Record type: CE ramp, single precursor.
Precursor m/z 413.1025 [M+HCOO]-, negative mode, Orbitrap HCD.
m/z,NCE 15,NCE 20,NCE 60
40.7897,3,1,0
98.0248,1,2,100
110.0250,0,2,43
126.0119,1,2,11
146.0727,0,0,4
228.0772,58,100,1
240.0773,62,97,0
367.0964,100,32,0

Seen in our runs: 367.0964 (C19H16ClN4O2-) tops the low-energy scan, 98.0248 (C4H4NO2-) tops the high-energy scan.
{"formula": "C19H17ClN4O2", "smiles": "c12ccccc1[nH]c(CNC(=O)C1CC(=O)N(c3ccc(Cl)cc3)C1)n2"}
